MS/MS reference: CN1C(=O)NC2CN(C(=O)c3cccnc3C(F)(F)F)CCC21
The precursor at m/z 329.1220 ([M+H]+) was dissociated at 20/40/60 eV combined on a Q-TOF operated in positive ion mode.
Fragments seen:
strong (>30%): 146.022 174.017 309.117 329.124
medium (5-30%): 96.025 111.056 183.037
weak (<5%): 76.019 82.066 96.081 128.031 139.087 156.026 218.073 232.089 241.073 261.079 289.110
